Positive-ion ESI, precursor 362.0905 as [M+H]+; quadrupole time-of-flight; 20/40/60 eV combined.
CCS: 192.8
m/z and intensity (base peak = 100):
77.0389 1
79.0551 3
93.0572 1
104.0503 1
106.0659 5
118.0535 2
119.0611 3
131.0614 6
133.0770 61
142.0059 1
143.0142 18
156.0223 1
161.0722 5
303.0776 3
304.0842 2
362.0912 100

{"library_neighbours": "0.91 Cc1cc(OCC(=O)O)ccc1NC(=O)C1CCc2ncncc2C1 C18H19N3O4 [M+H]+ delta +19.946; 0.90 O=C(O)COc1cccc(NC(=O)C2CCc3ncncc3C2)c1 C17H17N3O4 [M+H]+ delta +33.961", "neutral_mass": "361.0829", "candidate_formulas": "C17H16ClN3O4 (+0.8 ppm), C17H16ClF4NO (-6.7 ppm), C12H18F3NO6S (+7.0 ppm), C10H21ClN3O7P (+7.4 ppm); 114 CHNOPSFCl formulas within 10 ppm", "formula": "C17H16ClN3O4", "fragments": "119.0611 C7H7N2+, 106.0659 C7H8N+", "smiles": "O=C(O)COc1ccc(NC(=O)C2CCc3ncncc3C2)cc1Cl"}
